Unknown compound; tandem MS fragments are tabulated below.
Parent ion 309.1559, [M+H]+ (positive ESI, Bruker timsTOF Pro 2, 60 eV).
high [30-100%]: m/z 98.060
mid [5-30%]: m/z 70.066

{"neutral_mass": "308.1485", "precursor_ion": "C14H21N4O4+", "fragments": "98.060 C5H8NO+; 70.066 C4H8N+", "diagnostic_ions": "70.066 = pyrrolinium (proline/pyrrolidine immonium)", "formula": "C14H20N4O4", "name": "(5R)-1-methyl-5-[(2R,3S)-2-methyl-3-(3-methyl-1,2,4-oxadiazol-5-yl)morpholine-4-carbonyl]pyrrolidin-2-one", "smiles": "Cc1noc(C2C(C)OCCN2C(=O)C2CCC(=O)N2C)n1"}
